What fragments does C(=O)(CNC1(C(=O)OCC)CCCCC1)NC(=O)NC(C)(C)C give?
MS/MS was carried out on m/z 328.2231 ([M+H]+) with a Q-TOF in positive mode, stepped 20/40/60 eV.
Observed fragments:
74.0964 4.0 C4H12N+, 79.0542 10.8 C6H7+, 81.0698 52.6 C6H9+, 101.0345 4.7 C3H5N2O2+, 109.0651 5.3 C7H9O+, 110.0966 63.1 C7H12N+, 127.0757 9.6 C7H11O2+, 155.1175 42.4 C8H15N2O+, 181.0977 69.0 C9H13N2O2+, 184.1338 14.9 C10H18NO2+, 229.1553 9.6 C11H21N2O3+, 255.1345 100.0 C12H19N2O4+, 328.2229 3.0 C16H30N3O4+
Collision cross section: 185.9
